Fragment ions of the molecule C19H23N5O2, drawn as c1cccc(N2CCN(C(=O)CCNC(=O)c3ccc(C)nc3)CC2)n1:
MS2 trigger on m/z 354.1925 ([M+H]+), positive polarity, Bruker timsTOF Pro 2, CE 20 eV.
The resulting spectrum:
354.1929/100 164.1189/78 191.0820/33 218.1292/13 120.0448/7 149.0713/6 121.0760/3
CCS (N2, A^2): 179.2
